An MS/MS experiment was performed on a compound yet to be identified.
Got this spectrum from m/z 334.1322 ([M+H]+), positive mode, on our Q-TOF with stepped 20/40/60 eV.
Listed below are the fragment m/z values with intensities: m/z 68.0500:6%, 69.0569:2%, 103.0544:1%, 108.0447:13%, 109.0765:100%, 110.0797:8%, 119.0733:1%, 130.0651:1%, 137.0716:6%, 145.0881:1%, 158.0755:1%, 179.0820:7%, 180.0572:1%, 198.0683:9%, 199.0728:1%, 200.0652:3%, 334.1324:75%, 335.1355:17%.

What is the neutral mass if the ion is [M+H]+? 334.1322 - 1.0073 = 333.1249 Da.
The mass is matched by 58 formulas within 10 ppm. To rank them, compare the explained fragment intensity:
C12H17F2N5O4 +0.2 ppm, 86%
C15H19N5O2S -3.1 ppm, 86%
C17H20ClN3O2 +1.6 ppm, 84%
Coverage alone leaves C17H20ClN3O2 and C12H17F2N5O4 tied. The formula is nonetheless C17H20ClN3O2 (+1.6 ppm, RDBE 9).
Proposed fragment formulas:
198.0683 C10H13ClNO+, loss of C7H8N2O
179.0820 C9H11N2O2+, loss of C8H10ClN
137.0716 C7H9N2O+, loss of C10H12ClNO
109.0765 C6H9N2+, loss of C11H12ClNO2
108.0447 C6H6NO+, loss of C11H15ClN2O
68.0500 C4H6N+, loss of C13H15ClN2O2
Each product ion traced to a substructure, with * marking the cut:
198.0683 *N1CCOC(c2cccc(Cl)c2)C1
137.0716 *C(=O)Cc1c(C)n[nH]c1C
109.0765 *Cc1c(C)n[nH]c1C
What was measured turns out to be Cc1n[nH]c(C)c1CC(=O)N1CCOC(c2cccc(Cl)c2)C1, i.e. C17H20ClN3O2.
